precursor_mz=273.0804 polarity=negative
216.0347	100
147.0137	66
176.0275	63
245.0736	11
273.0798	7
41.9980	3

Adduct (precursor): [M-H]-. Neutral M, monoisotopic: 274.0888. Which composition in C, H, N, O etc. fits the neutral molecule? C13H14N4OS. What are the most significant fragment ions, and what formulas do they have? 245.0736 C13H13N2OS-; 216.0347 C11H8N2OS-; 176.0275 C8H6N3S-. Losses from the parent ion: N2 (nitrogen) to 245.0736. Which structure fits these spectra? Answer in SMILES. O=C(Nc1snnc1-c1ccccc1)C1CCCN1. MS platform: Orbitrap ID-X. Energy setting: NCE 30%.
